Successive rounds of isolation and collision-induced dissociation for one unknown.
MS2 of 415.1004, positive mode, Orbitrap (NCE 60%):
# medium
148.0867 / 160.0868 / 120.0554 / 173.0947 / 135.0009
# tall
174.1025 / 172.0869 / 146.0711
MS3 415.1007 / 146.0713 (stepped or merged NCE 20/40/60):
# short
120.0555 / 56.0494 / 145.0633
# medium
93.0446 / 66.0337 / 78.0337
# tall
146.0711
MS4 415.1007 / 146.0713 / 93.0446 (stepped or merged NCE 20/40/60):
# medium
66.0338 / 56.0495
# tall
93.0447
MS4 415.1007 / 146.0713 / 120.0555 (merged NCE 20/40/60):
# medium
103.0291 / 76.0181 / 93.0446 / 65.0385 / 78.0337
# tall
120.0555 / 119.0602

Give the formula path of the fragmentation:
C18H19N6O2S2+, minus C10H11N3O2S2 gives C8H8N3+, minus C3H3N gives C5H5N2+
C18H19N6O2S2+, minus C10H11N3O2S2 gives C8H8N3+, minus C2H2 gives C6H6N3+
In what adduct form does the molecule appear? [M+H]+
Suggest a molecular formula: C18H18N6O2S2
Top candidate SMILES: CCn1c(C2CCN(S(=O)(=O)c3cccc4nsnc34)C2)nc2cccnc21
Compound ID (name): 4-[(3-{3-ETHYL-3H-IMIDAZO[4,5-B]PYRIDIN-2-YL}PYRROLIDIN-1-YL)SULFONYL]-2,1,3-BENZOTHIADIAZOLE
